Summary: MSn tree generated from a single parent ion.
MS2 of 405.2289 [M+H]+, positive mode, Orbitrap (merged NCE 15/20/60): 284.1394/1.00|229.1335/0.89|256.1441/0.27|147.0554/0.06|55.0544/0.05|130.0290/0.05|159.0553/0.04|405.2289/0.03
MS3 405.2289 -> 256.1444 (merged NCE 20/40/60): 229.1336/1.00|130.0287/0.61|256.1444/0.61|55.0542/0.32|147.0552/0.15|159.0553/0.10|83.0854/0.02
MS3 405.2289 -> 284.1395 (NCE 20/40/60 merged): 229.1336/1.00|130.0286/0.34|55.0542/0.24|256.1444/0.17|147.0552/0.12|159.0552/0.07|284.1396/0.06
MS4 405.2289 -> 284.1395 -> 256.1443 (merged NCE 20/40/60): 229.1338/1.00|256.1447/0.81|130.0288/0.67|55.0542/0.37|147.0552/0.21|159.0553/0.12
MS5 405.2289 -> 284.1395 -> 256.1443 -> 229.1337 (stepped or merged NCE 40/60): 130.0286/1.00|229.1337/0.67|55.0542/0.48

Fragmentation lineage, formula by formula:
C24H29N4O2+ -(C9H11NO)-> C15H18N3O+
C24H29N4O2+ -(C8H11N)-> C16H18N3O2+ -(CO)-> C15H18N3O+ -(CHN)-> C14H17N2O+
Formula: C24H28N4O2
Name: 2-[4-(AZEPAN-1-YL)-1-OXO-1,2-DIHYDROPHTHALAZIN-2-YL]-N-(2,4-DIMETHYLPHENYL)ACETAMIDE
Smiles: Cc1ccc(NC(=O)Cn2nc(N3CCCCCC3)c3ccccc3c2=O)c(C)c1
